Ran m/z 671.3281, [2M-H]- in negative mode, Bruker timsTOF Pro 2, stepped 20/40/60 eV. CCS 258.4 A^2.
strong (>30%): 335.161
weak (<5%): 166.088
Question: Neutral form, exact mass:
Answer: 336.1685
Question: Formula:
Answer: C17H24N2O5
Question: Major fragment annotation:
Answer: 335.161 C17H23N2O5-, 166.088 C9H12NO2-
Question: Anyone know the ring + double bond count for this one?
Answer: 7
Question: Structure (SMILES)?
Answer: Cc1cc(C2(C(=O)N3CCC(C(=O)O)C(C)C3)CCOCC2)on1
